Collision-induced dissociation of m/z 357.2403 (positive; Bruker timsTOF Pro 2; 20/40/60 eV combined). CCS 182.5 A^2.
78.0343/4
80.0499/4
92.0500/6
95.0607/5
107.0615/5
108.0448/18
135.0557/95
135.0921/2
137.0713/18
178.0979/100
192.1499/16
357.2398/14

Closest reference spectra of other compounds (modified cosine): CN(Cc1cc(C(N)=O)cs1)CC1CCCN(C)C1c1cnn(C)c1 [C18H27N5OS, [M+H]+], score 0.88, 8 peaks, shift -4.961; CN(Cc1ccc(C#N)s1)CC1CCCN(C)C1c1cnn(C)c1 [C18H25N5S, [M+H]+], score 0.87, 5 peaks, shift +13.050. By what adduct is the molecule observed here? [M+H]+. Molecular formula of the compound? C19H28N6O. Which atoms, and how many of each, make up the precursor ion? C19H29N6O+. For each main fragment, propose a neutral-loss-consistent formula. 192.1499 C11H18N3+, 178.0979 C9H12N3O+, 137.0713 C7H9N2O+, 135.0557 C7H7N2O+, 108.0448 C6H6NO+. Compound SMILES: CNC(=O)c1cccnc1N(C)CC1CCCN(C)C1c1cnn(C)c1.
